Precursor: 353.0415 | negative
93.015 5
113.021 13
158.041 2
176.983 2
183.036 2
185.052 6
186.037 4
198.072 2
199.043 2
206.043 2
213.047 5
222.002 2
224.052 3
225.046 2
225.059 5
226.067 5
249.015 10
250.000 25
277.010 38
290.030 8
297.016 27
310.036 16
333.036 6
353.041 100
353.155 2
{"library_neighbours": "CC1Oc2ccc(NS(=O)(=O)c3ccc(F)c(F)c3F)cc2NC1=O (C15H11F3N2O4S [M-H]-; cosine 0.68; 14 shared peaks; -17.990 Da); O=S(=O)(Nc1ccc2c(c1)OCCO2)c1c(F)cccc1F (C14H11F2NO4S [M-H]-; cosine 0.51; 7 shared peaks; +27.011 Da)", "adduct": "[M-H]-", "candidate_formulas": "C15H12F2N2O4S (+0.5 ppm), C15H18ClF3S2 (-0.8 ppm), C12H19ClF4OS2 (-4.0 ppm), C10H18F3O6PS (-7.4 ppm), C18H14ClF3S (+8.7 ppm); 154 CHNOPSFCl formulas within 10 ppm", "formula": "C15H12F2N2O4S", "neutral_losses": "CHNO (isocyanic acid) to 310.036", "smiles": "CC1Oc2ccc(NS(=O)(=O)c3ccc(F)cc3F)cc2NC1=O", "instrument": "Bruker timsTOF Pro 2", "collision_energy": "20/40/60 eV combined", "ccs": "176.0"}
